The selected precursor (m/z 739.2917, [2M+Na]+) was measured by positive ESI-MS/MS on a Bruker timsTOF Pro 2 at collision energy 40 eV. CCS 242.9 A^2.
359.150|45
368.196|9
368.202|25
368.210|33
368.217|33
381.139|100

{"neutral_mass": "358.1504", "formula": "C17H21F3N2O3"}
